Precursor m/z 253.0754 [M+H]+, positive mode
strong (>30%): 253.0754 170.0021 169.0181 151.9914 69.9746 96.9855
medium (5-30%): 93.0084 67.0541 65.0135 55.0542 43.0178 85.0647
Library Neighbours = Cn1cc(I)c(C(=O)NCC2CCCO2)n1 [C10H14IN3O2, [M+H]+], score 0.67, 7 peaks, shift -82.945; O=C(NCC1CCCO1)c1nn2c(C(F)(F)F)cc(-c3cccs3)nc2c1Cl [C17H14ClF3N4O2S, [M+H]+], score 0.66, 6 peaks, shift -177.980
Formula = C10H12N4O2S
Groups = imidazole, pyrimidine
Smiles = n1c[nH]c2c(=O)[nH]c(=S)n(CC3CCCO3)c12
Instrument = Orbitrap ID-X, MSn scans merged into one pseudo-MS2
Collision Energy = NCE 20/40/45/60 merged
